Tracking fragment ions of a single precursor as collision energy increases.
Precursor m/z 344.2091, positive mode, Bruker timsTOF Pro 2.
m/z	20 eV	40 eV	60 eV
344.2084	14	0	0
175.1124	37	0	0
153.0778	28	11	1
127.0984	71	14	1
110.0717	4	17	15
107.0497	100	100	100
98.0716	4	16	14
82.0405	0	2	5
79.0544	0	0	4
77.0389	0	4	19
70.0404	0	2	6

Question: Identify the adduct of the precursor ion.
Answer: [M+H]+
Question: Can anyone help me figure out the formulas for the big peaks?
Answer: 175.1124 C12H15O+; 153.0778 C6H9N4O+; 127.0984 C5H11N4+; 110.0717 C5H8N3+; 107.0497 C7H7O+; 98.0716 C4H8N3+; 77.0389 C6H5+
Question: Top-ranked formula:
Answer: C18H25N5O2
Question: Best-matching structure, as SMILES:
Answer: CCn1cnnc1CNC(=O)NCc1ccc(OC2CCCC2)cc1
Question: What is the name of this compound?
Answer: 1-{[4-(cyclopentyloxy)phenyl]methyl}-3-[(4-ethyl-4H-1,2,4-triazol-3-yl)methyl]urea
